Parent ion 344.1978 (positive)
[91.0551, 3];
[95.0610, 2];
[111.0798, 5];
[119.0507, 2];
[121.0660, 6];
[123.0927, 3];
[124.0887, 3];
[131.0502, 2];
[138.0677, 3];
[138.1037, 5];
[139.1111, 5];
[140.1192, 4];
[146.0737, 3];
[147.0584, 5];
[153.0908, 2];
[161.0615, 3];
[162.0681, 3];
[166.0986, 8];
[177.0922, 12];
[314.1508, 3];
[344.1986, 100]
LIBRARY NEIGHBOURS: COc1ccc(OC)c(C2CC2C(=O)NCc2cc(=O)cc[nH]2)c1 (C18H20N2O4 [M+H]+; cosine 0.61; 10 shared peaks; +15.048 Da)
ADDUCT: [M+H]+
FORMULA: C19H25N3O3
PRECURSOR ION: C19H26N3O3+
FRAGMENTS: 177.0922 C11H13O2+; 166.0986 C8H12N3O+; 140.1192 C7H14N3+; 139.1111 C9H15O+; 138.1037 C7H12N3+; 138.0677 C6H8N3O+; 121.0660 C8H9O+; 111.0798 C7H11O+
SMILES: CCn1nc(C)c(NC(=O)C2CC2c2cc(OC)ccc2OC)c1C
INSTRUMENT: Bruker timsTOF Pro 2
COLLISION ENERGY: 20/40/60 eV combined
CCS: 192.5
